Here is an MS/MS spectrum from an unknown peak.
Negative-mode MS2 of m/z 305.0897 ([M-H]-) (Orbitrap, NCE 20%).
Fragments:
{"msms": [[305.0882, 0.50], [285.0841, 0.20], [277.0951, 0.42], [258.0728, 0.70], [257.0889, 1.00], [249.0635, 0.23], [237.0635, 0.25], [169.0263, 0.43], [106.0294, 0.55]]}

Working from [M-H]-: M = 305.0897 + 1.0073 = 306.0970 Da.
A 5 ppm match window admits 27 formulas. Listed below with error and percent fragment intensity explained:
C10H15FN4O6 -1.9 ppm, 95%
C16H13F3N2O -3.3 ppm, 100%
C11H19FN4OS2 -4.8 ppm, 100%
Tie-break: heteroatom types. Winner C16H13F3N2O (-3.3 ppm, RDBE 10); runner-up C11H19FN4OS2 needs more element kinds.
Formulas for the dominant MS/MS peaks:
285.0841 C16H11F2N2O-, loss of hydrogen fluoride (FH)
277.0951 C15H12F3N2-, loss of carbon monoxide (CO)
258.0728 C15H10F2NO-, loss of CH2FN
257.0889 C15H11F2N2-, loss of CHFO
249.0635 C13H8F3N2-, loss of C3H4O
169.0263 C9H4F3-, loss of C7H8N2O
106.0294 C6H4NO-, loss of C10H8F3N
Cleaved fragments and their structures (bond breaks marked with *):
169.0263 *C#Cc1ccc(C(F)(F)F)cc1
106.0294 *C(=O)CC1(C#N)CC1
Match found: C16H13F3N2O / N#CC1(CC(=O)NCC#Cc2ccc(C(F)(F)F)cc2)CC1
Isomeric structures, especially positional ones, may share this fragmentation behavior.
